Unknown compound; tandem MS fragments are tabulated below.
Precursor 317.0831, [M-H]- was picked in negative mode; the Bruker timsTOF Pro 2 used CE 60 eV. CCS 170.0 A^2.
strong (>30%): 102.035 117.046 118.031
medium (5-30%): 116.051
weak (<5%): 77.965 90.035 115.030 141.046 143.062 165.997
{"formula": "C13H14N6O2S", "smiles": "N#Cc1ccc(S(=O)(=O)NC2CCc3nnnn3CC2)cc1"}
